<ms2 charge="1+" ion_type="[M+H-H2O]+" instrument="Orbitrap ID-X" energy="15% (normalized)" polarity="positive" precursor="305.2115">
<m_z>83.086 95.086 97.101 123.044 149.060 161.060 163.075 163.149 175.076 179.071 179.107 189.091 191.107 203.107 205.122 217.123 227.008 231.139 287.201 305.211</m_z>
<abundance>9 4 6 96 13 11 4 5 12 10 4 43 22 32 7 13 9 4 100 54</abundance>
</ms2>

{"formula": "C19H30O4", "smiles": "CC(O)CCCCCCCCCC(=O)Cc1cc(O)cc(O)c1"}
